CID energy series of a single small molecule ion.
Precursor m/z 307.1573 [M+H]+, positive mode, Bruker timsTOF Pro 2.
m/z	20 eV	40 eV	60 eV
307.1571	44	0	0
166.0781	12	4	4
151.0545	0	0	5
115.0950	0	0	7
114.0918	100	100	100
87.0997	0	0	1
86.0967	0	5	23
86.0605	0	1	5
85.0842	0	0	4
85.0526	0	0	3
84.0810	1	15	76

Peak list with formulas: 166.0781 C8H9FN3+; 114.0918 C6H12NO+; 86.0967 C5H12N+; 84.0810 C5H10N+
Best-fit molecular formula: C15H19FN4O2
Connectivity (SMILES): CCN1CCOCC1C(=O)Nc1nc2cc(F)ccc2n1C
